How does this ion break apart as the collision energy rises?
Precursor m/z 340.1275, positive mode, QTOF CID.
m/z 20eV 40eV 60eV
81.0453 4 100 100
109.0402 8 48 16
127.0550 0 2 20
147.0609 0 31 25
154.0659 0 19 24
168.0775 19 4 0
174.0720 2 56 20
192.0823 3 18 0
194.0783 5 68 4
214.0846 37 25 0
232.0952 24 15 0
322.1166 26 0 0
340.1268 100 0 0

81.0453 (C4H5N2+) becomes the base peak at high energy, while 340.1268 (C16H17F3N3O2+) holds that role at low energy.
1. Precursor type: [M+H]+
2. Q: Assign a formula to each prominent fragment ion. 322.1166 C16H15F3N3O+; 232.0952 C11H13F3NO+; 214.0846 C11H11F3N+; 192.0823 C11H11FNO+; 168.0775 C7H10N3O2+; 81.0453 C4H5N2+
3. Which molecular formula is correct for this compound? C16H16F3N3O2
4. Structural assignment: C1C(O)CC(c2ccccc2C(F)(F)F)N1C(=O)Cc1ccn[nH]1
5. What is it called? 1-{4-hydroxy-2-[2-(trifluoromethyl)phenyl]pyrrolidin-1-yl}-2-(1H-pyrazol-5-yl)ethan-1-one
